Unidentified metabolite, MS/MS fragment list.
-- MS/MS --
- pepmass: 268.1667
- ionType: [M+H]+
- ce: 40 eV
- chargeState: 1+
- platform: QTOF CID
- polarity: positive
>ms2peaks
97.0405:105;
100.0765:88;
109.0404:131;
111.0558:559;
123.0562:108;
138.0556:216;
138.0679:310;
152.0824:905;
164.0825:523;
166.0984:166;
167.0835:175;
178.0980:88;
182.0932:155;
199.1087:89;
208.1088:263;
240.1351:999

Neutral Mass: 267.1583
Formula: C13H21N3O3
Smiles: CCOc1cc(N2CCOC(COC)C2)nc(C)n1
Name: 4-(6-ethoxy-2-methylpyrimidin-4-yl)-2-(methoxymethyl)morpholine
